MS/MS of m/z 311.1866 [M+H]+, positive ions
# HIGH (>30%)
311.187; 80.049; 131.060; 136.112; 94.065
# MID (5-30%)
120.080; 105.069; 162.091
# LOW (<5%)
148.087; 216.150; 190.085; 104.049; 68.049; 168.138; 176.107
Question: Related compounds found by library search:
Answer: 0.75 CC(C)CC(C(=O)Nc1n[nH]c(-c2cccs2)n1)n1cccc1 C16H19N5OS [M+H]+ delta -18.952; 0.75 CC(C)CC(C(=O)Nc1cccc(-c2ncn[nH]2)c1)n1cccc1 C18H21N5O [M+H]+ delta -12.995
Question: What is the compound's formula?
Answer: C18H22N4O
Question: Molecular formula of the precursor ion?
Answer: C18H23N4O+
Question: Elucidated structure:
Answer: CC(C)CC(C(=O)NCc1nc2ccccc2[nH]1)n1cccc1
Question: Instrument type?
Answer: Orbitrap ID-X
Question: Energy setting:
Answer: NCE 20/45/60 merged
